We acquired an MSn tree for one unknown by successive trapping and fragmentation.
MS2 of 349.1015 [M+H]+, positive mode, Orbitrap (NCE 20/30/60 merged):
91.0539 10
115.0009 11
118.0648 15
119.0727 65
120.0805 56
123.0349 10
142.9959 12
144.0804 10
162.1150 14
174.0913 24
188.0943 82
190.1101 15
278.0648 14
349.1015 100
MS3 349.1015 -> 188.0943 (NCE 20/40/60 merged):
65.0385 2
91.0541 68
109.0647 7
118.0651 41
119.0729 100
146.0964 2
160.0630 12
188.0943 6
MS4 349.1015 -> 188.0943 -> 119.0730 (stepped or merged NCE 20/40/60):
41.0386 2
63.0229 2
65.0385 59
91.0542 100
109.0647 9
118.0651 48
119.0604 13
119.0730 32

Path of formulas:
C17H18FN2O3S+ -(C6H6FO2S)-> C11H12N2O+ -(C3H3NO)-> C8H9N+
{"formula": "C17H17FN2O3S", "smiles": "Cc1ccc(N2CCC(NS(=O)(=O)c3cccc(F)c3)C2=O)cc1", "name": "3-FLUORO-N-[1-(4-METHYLPHENYL)-2-OXOPYRROLIDIN-3-YL]BENZENE-1-SULFONAMIDE"}
